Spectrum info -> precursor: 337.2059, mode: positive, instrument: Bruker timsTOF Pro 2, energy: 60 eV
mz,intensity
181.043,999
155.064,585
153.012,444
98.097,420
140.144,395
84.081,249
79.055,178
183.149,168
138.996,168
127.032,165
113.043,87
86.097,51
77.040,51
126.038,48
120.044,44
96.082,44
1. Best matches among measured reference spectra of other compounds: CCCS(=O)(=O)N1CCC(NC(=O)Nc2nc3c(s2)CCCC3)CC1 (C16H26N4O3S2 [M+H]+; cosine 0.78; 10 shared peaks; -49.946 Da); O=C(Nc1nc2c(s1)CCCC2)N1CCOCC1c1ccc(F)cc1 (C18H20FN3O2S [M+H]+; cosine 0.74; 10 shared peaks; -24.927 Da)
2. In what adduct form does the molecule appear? [M+H]+
3. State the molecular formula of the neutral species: C17H28N4OS
4. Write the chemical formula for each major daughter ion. 183.149 C10H19N2O+; 181.043 C8H9N2OS+; 155.064 C7H11N2S+; 153.012 C6H5N2OS+; 140.144 C9H18N+; 98.097 C6H12N+; 84.081 C5H10N+; 79.055 C6H7+
5. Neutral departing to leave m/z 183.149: C7H10N2S
6. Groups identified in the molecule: tertiary amine, urea, piperidine, thiazole
7. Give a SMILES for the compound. CCCCN1CCC(NC(=O)Nc2nc3c(s2)CCCC3)CC1
